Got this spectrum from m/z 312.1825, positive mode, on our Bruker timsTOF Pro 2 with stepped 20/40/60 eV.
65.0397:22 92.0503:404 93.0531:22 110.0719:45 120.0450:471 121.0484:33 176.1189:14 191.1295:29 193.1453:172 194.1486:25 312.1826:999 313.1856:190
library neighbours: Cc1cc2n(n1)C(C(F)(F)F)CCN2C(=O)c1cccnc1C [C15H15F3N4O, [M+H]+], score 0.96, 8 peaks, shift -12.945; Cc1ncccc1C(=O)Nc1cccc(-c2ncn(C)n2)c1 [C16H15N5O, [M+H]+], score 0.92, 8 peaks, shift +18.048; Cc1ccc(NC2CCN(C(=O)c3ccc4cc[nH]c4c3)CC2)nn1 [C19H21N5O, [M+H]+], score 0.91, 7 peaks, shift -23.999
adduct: [M+H]+
neutral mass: 311.1746
candidate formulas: C17H21N5O (+2.0 ppm), C13H29NO5S (-4.6 ppm), C13H27ClFN3O2 (-7.6 ppm); 21 CHNOPSFCl formulas within 10 ppm
formula: C17H21N5O
smiles: Cc1ccncc1C(=O)N1CCC(c2nnc3n2CCC3)CC1
